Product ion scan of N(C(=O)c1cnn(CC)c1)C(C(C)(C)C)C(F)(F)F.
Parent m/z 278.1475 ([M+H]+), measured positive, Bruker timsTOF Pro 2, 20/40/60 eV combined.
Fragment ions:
95.024 34
97.076 6
123.056 42
202.079 11
258.142 28
278.149 100
